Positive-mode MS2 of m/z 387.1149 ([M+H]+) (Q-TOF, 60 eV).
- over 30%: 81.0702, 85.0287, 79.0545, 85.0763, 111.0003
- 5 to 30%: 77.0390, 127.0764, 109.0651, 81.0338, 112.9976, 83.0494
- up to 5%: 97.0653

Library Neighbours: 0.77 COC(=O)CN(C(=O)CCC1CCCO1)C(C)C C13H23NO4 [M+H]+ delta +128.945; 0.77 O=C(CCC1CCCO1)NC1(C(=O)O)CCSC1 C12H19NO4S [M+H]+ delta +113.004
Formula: C17H23ClN2O4S
Groups: amide; sulfonamide; benzene ring; piperazine; aryl chloride
Smiles: O=C(CCC1CCCO1)N1CCN(S(=O)(=O)c2cccc(Cl)c2)CC1
